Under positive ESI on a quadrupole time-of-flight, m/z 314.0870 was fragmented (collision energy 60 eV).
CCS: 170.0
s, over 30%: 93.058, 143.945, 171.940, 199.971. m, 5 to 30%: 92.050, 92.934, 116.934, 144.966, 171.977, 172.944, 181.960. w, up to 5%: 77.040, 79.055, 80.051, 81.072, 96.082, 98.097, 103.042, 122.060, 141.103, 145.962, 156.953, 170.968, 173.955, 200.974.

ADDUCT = [M+H]+
FORMULA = C13H20BrN3O
GROUPS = amide, primary amine, piperidine, aryl bromide
SMILES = c1c(Br)cc(C(=O)N2CCCCC2CN)n1CC
